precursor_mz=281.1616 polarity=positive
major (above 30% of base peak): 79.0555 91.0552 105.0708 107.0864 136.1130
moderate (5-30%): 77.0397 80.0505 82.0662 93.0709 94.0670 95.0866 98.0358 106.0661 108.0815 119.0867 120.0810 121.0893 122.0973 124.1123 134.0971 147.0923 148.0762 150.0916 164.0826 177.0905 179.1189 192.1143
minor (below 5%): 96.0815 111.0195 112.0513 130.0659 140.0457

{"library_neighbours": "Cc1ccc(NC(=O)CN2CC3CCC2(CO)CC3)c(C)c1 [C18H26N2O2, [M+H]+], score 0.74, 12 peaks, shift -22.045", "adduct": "[M+H]+", "candidate_formulas": "C13H20N4O3 (+2.8 ppm), C8H21ClN8O (+5.8 ppm), C12H24O7 (+7.6 ppm); 12 CHNOPSFCl formulas within 10 ppm", "formula": "C13H20N4O3", "precursor_ion": "C13H21N4O3+", "smiles": "Cc1nc(C(=O)NCC2(CO)CC23CCNCC3)no1", "name": "N-{[1-(hydroxymethyl)-6-azaspiro[2.5]octan-1-yl]methyl}-5-methyl-1,2,4-oxadiazole-3-carboxamide", "instrument": "Bruker timsTOF Pro 2", "collision_energy": "40 eV", "ccs": "164.3"}
